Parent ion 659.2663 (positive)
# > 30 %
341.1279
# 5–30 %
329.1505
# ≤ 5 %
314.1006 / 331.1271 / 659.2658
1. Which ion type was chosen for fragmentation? [2M+Na]+
2. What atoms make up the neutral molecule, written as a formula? C17H19FN2O3
3. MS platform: Bruker timsTOF Pro 2
4. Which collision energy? 20 eV
5. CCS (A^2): 252.5
